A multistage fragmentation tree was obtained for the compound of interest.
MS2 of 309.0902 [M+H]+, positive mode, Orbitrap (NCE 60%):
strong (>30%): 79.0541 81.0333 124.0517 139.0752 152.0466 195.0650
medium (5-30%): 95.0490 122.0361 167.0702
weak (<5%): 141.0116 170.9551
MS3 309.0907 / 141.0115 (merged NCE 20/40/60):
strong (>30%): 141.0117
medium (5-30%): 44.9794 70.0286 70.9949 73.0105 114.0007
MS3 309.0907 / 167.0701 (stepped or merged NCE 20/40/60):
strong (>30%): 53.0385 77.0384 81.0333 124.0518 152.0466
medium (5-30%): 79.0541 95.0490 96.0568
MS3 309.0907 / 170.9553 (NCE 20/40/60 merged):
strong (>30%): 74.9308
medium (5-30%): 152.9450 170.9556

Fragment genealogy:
C14H17N2O4S+, minus C9H12O3 gives C5H5N2OS+
C14H17N2O4S+, minus C5H6N2OS gives C9H11O3+
Formula: C14H16N2O4S
Smiles: n1c(C)csc1NC(=O)c1cc(OC)c(OC)c(OC)c1
